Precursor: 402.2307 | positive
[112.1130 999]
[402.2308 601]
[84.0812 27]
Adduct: [M+H]+
Neutral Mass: 401.2227
Formula: C21H28FN5O2
Smiles: CCCn1cc(C(=O)Nc2cc(NC(=O)CN3CCCCC3C)ccc2F)cn1
Instrument: Bruker timsTOF Pro 2
Collision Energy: stepped 20/40/60 eV
Ccs: 204.6
